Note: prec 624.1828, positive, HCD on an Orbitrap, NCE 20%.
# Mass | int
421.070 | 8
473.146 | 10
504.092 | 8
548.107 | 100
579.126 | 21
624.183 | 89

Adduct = [M+H]+
Neutral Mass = 623.1762
Candidate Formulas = C27H29F3N5O7P (-0.2 ppm), C29H27F2N7O5S (-1.2 ppm), C31H25N7O8 (-1.5 ppm), C22H34ClN7O10S (-3.4 ppm); 425 CHNOPSFCl formulas within 5 ppm
Formula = C29H27F2N7O5S
Neutral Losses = C2H7N (dimethylamine or ethylamine) to 579.126
Smiles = CONC(=O)Nc1ccc(-c2sc3c(c2CN(C)C)c(=O)n(-c2ccc(OC)nn2)c(=O)n3Cc2c(F)cccc2F)cc1
Name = Relugolix
